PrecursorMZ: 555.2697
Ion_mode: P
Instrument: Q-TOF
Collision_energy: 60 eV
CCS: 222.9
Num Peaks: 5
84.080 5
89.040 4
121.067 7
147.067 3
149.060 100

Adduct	[2M+H]+
Formula	C15H19NO4
Smiles	COCc1cccc(C(=O)N(C2CC2)C(C)C(=O)O)c1
